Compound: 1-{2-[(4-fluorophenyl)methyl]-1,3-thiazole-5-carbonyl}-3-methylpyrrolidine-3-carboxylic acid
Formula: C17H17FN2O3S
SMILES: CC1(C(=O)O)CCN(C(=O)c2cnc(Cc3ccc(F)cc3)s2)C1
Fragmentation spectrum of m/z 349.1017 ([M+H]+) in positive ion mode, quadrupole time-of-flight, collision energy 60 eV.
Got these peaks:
Abundant (above 30% of base peak): m/z 84.081 98.006 109.045
Less abundant (5-30%): m/z 82.066 83.029 96.081 124.993 125.017 128.071 153.015 192.029 225.070
Low abundance (below 5%): m/z 96.999 100.076 161.064 194.045
Collision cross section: 184.8
